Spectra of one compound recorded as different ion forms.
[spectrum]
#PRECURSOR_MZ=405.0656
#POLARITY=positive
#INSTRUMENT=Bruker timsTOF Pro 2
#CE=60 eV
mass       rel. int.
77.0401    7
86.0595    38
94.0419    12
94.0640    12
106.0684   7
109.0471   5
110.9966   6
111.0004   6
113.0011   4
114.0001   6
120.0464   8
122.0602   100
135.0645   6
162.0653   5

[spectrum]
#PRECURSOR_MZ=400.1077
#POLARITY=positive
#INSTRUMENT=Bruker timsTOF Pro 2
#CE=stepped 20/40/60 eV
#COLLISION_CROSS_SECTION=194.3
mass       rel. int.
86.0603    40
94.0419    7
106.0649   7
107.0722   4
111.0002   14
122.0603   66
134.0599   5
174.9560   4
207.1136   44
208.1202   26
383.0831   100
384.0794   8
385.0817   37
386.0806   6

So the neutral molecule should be 382.0764 from 405.0656 as [M+Na]+, 382.0739 from 400.1077 as [M+NH4]+.
- What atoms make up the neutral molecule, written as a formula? C17H19ClN2O4S
- Assign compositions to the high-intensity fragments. from the [M+NH4]+ precursor, 383.0831 C17H20ClN2O4S+, 207.1136 C11H15N2O2+, 122.0603 C7H8NO+, 111.0002 C6H4Cl+, 86.0603 C4H8NO+
- SMILES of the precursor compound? CCNC(=O)COc1ccc(N(C)S(=O)(=O)c2ccc(Cl)cc2)cc1
